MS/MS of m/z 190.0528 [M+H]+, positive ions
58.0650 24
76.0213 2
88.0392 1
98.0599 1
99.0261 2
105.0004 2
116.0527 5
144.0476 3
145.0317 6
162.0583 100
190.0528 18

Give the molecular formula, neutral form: C7H11NO3S. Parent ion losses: CO (carbon monoxide) to 162.0583, CH3NO (formamide (or NH3 + CO)) to 145.0317. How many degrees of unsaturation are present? 3. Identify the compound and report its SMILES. CC1(C)SCC(C(=O)O)NC1=O. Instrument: Orbitrap ID-X. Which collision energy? NCE 20.
